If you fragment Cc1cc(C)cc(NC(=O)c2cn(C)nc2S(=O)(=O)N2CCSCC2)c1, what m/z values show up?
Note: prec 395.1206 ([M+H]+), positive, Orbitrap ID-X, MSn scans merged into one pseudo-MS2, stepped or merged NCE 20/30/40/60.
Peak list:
**Dominant (>30%)** 101.0291, 274.0317
**Intermediate (5-30%)** 58.9949, 68.0493, 86.0058, 116.0161, 141.0115, 213.0897, 228.1132, 292.0755, 395.1211
**Minor (<5%)** 41.0386, 42.0338, 45.9872, 56.0494, 67.0415, 100.0214, 136.0755, 173.0015, 212.0819
